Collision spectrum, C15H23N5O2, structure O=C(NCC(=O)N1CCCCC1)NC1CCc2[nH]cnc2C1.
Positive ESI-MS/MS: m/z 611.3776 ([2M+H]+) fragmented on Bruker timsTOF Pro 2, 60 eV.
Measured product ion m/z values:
MZ	Intensity	label
86.097	16	C5H12N+
121.077	6	C7H9N2+
138.104	14	C7H12N3+
143.119	100	C7H15N2O+
164.083	95	C8H10N3O+
169.098	17	C8H13N2O2+
193.109	6	C9H13N4O+
221.104	8	C10H13N4O2+
Collision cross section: 240.2
